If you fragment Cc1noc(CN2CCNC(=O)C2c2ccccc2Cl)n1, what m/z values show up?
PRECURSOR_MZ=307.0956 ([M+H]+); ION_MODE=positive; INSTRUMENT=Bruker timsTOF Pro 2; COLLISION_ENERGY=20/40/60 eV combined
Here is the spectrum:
77.039|3 [C6H5+]
103.055|15
125.016|17 [C7H6Cl+]
130.066|7 [C9H8N+]
131.072|5 [C9H9N+]
132.073|3
137.016|3 [C8H6Cl+]
139.031|16
152.027|3 [C8H7ClN+]
166.042|28 [C9H9ClN+]
195.069|91 [C10H12ClN2+]
223.064|100 [C11H12ClN2O+]
279.102|4 [C13H16ClN4O+]
